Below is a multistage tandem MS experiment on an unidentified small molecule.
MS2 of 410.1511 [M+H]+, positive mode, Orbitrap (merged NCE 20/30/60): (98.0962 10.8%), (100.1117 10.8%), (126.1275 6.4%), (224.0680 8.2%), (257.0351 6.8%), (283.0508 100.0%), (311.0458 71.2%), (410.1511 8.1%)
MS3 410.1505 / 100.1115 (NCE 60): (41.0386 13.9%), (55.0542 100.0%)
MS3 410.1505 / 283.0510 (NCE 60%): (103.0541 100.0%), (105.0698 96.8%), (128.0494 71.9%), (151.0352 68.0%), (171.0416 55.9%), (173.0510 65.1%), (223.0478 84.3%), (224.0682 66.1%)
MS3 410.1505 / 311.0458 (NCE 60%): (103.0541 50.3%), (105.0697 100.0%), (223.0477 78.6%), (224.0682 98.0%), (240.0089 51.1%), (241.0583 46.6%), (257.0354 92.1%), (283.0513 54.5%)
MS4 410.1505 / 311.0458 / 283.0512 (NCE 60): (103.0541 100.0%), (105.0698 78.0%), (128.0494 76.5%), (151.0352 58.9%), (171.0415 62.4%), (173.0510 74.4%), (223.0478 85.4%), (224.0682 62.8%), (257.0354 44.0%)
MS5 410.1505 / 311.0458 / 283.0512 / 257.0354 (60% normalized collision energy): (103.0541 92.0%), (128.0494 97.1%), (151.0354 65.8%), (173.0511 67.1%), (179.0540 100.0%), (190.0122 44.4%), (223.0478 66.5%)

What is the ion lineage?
C20H23F3N3OS+, minus C14H9F3N2OS gives C6H14N+
C20H23F3N3OS+, minus C7H13NO gives C13H10F3N2S+
C20H23F3N3OS+, minus C6H13N gives C14H10F3N2OS+, minus CO gives C13H10F3N2S+, minus C2H2 gives C11H8F3N2S+
{"formula": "C20H22F3N3OS", "smiles": "c1ccc(-c2cc(C(F)(F)F)nc(SC(C)C(=O)N3CCCC(C)C3)n2)cc1", "name": "1-(3-methylpiperidin-1-yl)-2-{[4-phenyl-6-(trifluoromethyl)pyrimidin-2-yl]sulfanyl}propan-1-one"}
